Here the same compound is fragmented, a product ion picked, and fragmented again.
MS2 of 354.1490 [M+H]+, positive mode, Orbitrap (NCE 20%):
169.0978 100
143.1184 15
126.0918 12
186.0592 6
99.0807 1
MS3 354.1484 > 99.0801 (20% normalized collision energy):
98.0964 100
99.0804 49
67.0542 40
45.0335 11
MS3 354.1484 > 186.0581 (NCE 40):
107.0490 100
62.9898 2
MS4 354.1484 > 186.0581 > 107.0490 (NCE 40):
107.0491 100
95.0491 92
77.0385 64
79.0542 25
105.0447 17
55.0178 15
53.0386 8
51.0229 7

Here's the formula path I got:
C16H24N3O4S+ -(C8H12N2O2)-> C8H12NO2S+ -(CH5NOS)-> C7H7O+
FORMULA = C16H23N3O4S
SMILES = O=C1CCCN1CC(C)NC(=O)NCc1ccc(S(C)(=O)=O)cc1
NAME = 1-[(4-methanesulfonylphenyl)methyl]-3-[1-(2-oxopyrrolidin-1-yl)propan-2-yl]urea
